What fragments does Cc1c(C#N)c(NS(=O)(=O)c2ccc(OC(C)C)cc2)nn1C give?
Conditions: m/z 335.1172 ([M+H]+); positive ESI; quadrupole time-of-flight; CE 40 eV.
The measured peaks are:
mz,intensity,formula
93.0340,80,C6H5O+
109.0289,31,
135.0673,100,C6H7N4+
136.0750,66,
137.0828,72,C6H9N4+
156.9959,49,C6H5O3S+
186.0663,62,
227.0930,59,
Ion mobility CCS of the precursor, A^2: 187.0
